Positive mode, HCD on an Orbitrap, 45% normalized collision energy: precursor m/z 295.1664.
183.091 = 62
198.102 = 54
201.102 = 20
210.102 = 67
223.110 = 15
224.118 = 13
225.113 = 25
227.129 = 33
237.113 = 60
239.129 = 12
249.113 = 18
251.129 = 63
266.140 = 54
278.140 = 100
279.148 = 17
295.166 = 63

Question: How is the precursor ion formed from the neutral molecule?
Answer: [M+H]+
Question: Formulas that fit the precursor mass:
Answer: C16H18N6 (-0.6 ppm), C18H21F3 (-1.4 ppm), C15H28ClFS (+2.4 ppm); 12 CHNOPSFCl formulas within 5 ppm
Question: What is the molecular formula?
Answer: C16H18N6
Question: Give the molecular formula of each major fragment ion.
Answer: 279.148 C16H17N5+; 278.140 C16H16N5+; 266.140 C15H16N5+; 249.113 C15H13N4+; 198.102 C12H12N3+; 183.091 C12H11N2+
Question: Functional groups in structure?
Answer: primary amine; benzene ring; pyrazole; pyrimidine
Question: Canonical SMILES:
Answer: n1ccc(-c2ccc(CN)c(C)c2)nc1Nc1cnn(C)c1
